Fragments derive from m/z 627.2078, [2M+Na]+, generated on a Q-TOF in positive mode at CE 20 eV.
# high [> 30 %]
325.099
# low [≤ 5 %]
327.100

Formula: C16H18N2O2S
